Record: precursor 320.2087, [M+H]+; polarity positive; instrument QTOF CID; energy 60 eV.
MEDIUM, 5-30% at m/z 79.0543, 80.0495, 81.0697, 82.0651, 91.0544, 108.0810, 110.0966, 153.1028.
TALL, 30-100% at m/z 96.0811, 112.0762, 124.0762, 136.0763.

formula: C16H25N5O2
smiles: NC(=O)CC1(O)CCCN(Cc2nnc(C3CC3)n2C2CC2)C1
